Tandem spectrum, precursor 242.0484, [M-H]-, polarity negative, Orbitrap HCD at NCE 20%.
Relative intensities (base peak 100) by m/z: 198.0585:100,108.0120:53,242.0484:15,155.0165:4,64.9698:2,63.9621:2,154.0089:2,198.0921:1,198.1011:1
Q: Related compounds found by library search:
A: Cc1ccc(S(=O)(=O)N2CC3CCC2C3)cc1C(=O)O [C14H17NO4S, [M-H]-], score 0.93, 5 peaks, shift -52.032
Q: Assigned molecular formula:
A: C10H13NO4S
Q: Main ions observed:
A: 198.0585 C9H12NO2S-; 155.0165 C7H7O2S-; 108.0120 C2H6NO2S-
Q: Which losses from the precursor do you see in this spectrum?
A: CO2 (carbon dioxide) to 198.0585
Q: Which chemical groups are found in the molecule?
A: carboxylic acid, sulfonamide, benzene ring
Q: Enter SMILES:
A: Cc1ccc(S(=O)(=O)N(C)C)cc1C(=O)O
